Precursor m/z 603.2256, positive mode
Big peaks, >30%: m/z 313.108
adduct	[2M+Na]+
neutral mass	290.1179
formula	C14H15FN4O2
instrument	Bruker timsTOF Pro 2
collision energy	40 eV
ccs	249.8
